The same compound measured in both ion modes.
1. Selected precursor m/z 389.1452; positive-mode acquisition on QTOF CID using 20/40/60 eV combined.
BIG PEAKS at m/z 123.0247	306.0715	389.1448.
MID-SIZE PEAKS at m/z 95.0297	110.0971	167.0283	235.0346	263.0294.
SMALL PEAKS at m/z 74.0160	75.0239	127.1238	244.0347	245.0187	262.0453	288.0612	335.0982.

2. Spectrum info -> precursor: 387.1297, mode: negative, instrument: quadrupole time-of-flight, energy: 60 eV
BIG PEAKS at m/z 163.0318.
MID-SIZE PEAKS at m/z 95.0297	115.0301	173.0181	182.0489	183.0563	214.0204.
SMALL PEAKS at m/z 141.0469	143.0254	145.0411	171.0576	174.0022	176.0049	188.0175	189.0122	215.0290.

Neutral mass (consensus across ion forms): 388.1379 from 389.1452 as [M+H]+; 388.1370 from 387.1297 as [M-H]-
Question: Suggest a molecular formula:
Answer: C19H21FN4O2S
Question: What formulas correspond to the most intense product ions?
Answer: from the [M-H]- precursor, 215.0290 C11H7N2OS-, 214.0204 C11H6N2OS-, 176.0049 C8H4N2OS-, 173.0181 C9H5N2S-, 95.0297 C6H4F-
Question: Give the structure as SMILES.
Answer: O=C(Cc1csc(NC(=O)c2ccccc2F)n1)NCCN1CC=CCC1
